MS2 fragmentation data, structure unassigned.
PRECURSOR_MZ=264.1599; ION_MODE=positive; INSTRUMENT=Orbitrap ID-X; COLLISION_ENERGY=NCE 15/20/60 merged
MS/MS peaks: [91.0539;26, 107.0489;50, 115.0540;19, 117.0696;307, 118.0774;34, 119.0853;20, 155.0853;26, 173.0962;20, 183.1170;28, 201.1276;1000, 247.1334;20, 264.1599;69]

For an [M+NH4]+ ion, the uncharged species has mass 264.1599 - 18.0338 = 246.1261 Da.
Within 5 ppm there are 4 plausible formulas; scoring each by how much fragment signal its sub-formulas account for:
C8H18N6OS -0.8 ppm, 1%
C15H18O3 +2.0 ppm, 97%
C12H19FO4 -2.7 ppm, 1%
C13H20F2S +2.8 ppm, 1%
C15H18O3 is favoured by the fragmentation data (+2.0 ppm; RDBE 7).
The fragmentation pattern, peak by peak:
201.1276 C14H17O+, loss of CH5NO2
118.0774 C9H10+, loss of C6H12NO3
117.0696 C9H9+, loss of C6H13NO3
107.0489 C7H7O+, loss of C8H15NO2
Structural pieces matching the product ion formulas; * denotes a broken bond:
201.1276 *C(C)c1ccc(CC2CCCC2=O)cc1
118.0774 *Cc1ccc(C(*)C)cc1
117.0696 *Cc1ccc(C(*)C)cc1
The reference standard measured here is Loxoprofen, C15H18O3, CC(C(=O)O)c1ccc(CC2CCCC2=O)cc1.
Stereochemical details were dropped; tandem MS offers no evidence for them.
